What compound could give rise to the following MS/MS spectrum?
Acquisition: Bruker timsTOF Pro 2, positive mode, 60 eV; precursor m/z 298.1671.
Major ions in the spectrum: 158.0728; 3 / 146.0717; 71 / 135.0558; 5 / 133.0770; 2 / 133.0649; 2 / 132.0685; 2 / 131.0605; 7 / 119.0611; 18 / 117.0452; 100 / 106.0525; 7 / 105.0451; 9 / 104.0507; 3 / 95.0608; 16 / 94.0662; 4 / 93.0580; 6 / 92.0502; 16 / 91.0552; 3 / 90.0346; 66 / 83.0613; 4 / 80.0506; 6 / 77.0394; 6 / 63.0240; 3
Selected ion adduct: [M+H]+
Predicted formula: C16H19N5O
Candidate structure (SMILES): OCC1CN(c2ccc(C)c(C#N)n2)CC1c1cnn(C)c1
Proposed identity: 6-[(3S,4R)-3-(hydroxymethyl)-4-(1-methyl-1H-pyrazol-4-yl)pyrrolidin-1-yl]-3-methylpyridine-2-carbonitrile
